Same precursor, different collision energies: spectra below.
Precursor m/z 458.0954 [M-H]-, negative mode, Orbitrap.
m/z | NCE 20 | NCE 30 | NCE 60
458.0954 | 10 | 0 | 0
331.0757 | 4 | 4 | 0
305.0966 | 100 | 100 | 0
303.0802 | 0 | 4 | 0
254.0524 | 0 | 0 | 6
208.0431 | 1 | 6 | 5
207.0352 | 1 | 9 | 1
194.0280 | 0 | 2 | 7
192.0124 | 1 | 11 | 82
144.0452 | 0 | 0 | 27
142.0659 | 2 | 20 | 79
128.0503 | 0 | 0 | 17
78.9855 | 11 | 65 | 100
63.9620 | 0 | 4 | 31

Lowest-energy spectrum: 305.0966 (C15H17N2O3S-) on top. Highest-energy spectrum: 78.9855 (CH3O2S-) on top.
{"fragments": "305.0966 C15H17N2O3S-; 192.0124 C9H6NO2S-; 142.0659 C10H8N-; 128.0503 C9H6N-; 78.9855 CH3O2S-; 63.9620 O2S-", "formula": "C22H22ClN3O4S", "smiles": "c1ccc(NC(=O)CS(=O)(=O)c2cn(CC(=O)N3CCCC3)c3ccccc23)cc1Cl"}
